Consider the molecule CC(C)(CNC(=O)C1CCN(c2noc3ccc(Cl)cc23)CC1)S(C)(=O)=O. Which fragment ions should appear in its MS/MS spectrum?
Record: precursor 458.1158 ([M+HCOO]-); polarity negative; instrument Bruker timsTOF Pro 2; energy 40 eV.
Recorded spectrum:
(412.1082 13%) = C18H23ClN3O4S-
(167.0012 2%) = C7H4ClN2O-
(151.9907 5%) = C7H3ClNO-
(78.9860 100%) = CH3O2S-
(63.9626 8%) = O2S-
CCS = 211.9
